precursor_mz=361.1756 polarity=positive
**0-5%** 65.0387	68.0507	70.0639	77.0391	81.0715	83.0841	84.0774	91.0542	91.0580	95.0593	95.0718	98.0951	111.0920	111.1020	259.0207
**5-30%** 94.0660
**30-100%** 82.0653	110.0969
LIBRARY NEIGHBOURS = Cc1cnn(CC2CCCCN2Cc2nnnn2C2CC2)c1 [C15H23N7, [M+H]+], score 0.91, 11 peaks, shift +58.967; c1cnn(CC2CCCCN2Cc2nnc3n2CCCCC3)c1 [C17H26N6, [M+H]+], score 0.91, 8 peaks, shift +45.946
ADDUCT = [M+Na]+
CANDIDATE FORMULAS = C16H31ClO5 (+1.1 ppm), C17H26F4O2 (-1.5 ppm), C18H22N6O (+2.6 ppm), C16H32FO2PS (+5.7 ppm), C17H26N2O5 (+6.5 ppm); 35 CHNOPSFCl formulas within 10 ppm
FORMULA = C18H22N6O
FRAGMENTS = 110.0969 C7H12N+, 94.0660 C6H8N+, 82.0653 C5H8N+
SMILES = Cc1cnn(CC2CCCCN2Cc2nc(-c3ccccn3)no2)c1
NAME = 2-[5-({2-[(4-methyl-1H-pyrazol-1-yl)methyl]piperidin-1-yl}methyl)-1,2,4-oxadiazol-3-yl]pyridine
INSTRUMENT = Bruker timsTOF Pro 2
COLLISION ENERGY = 60 eV
CCS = 183.4
